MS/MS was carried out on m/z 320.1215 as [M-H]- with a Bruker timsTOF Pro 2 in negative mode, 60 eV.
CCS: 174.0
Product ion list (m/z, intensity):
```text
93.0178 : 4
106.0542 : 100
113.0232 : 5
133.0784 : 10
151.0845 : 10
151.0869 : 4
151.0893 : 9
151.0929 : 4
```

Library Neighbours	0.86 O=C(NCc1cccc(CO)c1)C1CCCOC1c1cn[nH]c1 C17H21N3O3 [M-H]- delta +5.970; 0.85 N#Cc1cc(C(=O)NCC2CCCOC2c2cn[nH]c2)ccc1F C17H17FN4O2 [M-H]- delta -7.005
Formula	C16H17F2N3O2
Fragments	151.0869 C8H11N2O-, 106.0542 C6H6N2-
Smiles	O=C(NCc1cc(F)ccc1F)C1CCCOC1c1cn[nH]c1
